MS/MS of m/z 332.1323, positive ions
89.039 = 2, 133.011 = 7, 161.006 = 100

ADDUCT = [M+H]+
FORMULA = C18H21NO3S
FRAGMENTS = 161.006 C9H5OS+; 133.011 C8H5S+
SMILES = O=C(c1cc2ccccc2s1)N1CCOCC2(CCOCC2)C1
INSTRUMENT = Bruker timsTOF Pro 2
COLLISION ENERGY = 40 eV
CCS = 174.5
